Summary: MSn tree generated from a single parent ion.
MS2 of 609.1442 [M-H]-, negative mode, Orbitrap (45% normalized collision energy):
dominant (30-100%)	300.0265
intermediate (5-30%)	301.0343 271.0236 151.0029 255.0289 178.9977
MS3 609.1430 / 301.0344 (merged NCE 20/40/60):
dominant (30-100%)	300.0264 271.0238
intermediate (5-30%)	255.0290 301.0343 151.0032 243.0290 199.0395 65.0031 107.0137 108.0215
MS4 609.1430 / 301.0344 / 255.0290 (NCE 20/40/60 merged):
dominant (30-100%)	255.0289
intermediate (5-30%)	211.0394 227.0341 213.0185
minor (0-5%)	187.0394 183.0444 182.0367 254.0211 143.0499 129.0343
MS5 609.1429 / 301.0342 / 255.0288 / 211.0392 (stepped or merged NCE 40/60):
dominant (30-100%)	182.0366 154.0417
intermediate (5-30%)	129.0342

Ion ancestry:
C27H29O16-, minus C12H20O9 gives C15H9O7-, minus CH2O2 gives C14H7O5-, minus CO2 gives C13H7O3-
- Neutral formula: C27H30O16
- Any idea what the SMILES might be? CC1OC(OCC2OC(Oc3c(-c4ccc(O)c(O)c4)oc4cc(O)cc(O)c4c3=O)C(O)C(O)C2O)C(O)C(O)C1O
- What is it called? RUTIN
